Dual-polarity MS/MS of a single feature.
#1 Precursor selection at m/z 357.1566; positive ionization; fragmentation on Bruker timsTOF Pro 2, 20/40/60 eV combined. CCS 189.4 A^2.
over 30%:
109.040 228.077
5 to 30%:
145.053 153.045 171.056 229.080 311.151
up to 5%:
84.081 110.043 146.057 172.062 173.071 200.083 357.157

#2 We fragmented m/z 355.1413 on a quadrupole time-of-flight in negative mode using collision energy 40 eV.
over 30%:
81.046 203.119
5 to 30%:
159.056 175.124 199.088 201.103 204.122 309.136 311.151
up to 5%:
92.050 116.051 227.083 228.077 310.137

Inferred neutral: 356.1493 from 357.1566 as [M+H]+; 356.1486 from 355.1413 as [M-H]-
FORMULA: C18H20N4O4
FRAGMENTS: from the [M-H]- precursor, 311.151 C17H19N4O2-; 309.136 C17H17N4O2-; 203.119 C12H15N2O-; 201.103 C12H13N2O-; 81.046 C4H5N2-
SMILES: Cn1cc(C(=O)Nc2cccc(C(=O)N3CCCCC3C(=O)O)c2)cn1
